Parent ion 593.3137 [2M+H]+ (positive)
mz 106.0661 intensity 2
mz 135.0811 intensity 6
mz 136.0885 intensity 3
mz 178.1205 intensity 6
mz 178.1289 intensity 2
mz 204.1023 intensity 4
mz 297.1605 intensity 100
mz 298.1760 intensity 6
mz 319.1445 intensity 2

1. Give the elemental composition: C18H20N2O2
2. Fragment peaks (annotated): 297.1605 C18H21N2O2+; 204.1023 C12H14NO2+; 135.0811 C9H11O+
3. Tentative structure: COc1ccc2c(c1)CCCN(C(=O)Nc1ccccc1)C2
4. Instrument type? Bruker timsTOF Pro 2
5. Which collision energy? 40 eV
6. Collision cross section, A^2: 237.9
